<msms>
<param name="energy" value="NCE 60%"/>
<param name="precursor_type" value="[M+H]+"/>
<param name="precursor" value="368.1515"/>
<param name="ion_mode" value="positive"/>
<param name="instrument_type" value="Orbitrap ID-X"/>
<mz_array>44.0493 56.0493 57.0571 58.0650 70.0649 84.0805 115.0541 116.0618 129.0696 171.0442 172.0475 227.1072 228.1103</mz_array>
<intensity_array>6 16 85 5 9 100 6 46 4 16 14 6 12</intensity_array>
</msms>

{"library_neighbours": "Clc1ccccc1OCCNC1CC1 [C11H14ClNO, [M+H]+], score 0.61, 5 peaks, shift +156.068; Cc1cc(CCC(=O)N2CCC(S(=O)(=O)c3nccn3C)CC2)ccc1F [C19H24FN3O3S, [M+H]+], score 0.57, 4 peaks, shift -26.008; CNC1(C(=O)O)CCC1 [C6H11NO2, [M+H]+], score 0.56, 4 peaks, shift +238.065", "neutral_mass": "367.1451", "formula": "C21H22ClN3O", "precursor_ion": "C21H23ClN3O+", "diagnostic_ions": "84.0805 = tetrahydropyridinium (piperidine type)", "smiles": "N#Cc1ccc(OC2c3ccccc3CC2N2CCCC(N)C2)c(Cl)c1"}
